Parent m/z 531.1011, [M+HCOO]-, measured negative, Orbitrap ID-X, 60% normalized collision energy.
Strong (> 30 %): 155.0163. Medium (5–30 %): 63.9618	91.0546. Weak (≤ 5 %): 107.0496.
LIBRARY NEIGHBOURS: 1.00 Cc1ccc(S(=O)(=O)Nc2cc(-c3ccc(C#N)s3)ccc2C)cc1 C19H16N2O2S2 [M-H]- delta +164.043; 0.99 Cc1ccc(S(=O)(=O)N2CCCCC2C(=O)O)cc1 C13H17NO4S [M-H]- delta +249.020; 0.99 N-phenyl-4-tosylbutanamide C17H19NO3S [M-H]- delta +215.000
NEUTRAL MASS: 486.1016
FORMULA: C24H23ClN2O5S
FRAGMENTS: 107.0496 C7H7O-; 63.9618 O2S-
SMILES: Cc1ccc(S(=O)(=O)N(CC(=O)Nc2ccc3c(c2)OCCO3)Cc2ccc(Cl)cc2)cc1
